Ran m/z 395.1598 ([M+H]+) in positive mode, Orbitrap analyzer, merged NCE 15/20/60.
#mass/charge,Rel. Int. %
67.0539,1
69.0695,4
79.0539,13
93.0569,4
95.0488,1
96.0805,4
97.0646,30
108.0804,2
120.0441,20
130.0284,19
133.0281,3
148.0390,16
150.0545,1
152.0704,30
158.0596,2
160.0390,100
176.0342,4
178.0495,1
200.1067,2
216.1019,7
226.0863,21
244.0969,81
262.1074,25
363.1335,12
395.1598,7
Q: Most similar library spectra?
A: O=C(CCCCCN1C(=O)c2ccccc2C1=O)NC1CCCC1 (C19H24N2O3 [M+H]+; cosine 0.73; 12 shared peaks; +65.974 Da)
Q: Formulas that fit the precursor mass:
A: C12H20F2N8O5 (+0.1 ppm), C22H22N2O5 (-0.9 ppm), C15H27F4O5P (-1.8 ppm); 63 CHNOPSFCl formulas within 5 ppm
Q: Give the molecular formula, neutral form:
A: C22H22N2O5
Q: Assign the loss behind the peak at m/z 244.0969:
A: C8H9NO2
Q: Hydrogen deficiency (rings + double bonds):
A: 13
Q: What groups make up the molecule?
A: ester, amide, imide, methoxy, benzene ring
Q: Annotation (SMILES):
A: COC(=O)c1ccc(NC(=O)CCCCCN2C(=O)c3ccccc3C2=O)cc1
